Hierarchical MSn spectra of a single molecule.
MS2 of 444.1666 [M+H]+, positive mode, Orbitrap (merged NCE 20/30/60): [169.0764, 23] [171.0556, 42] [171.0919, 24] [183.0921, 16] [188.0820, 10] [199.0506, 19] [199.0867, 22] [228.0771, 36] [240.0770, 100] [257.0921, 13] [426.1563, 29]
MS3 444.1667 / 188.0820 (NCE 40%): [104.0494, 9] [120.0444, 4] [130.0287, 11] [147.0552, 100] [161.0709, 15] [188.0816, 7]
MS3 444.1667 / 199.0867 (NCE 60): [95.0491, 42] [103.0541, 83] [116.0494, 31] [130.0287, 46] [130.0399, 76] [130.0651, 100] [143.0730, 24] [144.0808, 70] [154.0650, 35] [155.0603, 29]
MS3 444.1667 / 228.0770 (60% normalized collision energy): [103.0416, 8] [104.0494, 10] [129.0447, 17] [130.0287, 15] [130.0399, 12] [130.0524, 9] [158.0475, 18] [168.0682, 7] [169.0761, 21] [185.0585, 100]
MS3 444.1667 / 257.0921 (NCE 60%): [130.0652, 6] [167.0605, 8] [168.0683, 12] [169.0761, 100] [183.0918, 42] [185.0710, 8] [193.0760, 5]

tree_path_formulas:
C24H22N5O4+, minus C14H12N2O3 gives C10H10N3O+
C24H22N5O4+, minus C12H11N3O3 gives C12H11N2O+
C24H22N5O4+, minus C12H12N2O2 gives C12H10N3O2+
C24H22N5O4+, minus C10H9N3O gives C14H13N2O3+
Formula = C24H21N5O4
Smiles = O=c1c2ccccc2nc2n1C1CC3(OC2N(C)C1=O)c1ccccc1N1C(=O)C(C)NC13
Name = Cottoquinazoline F
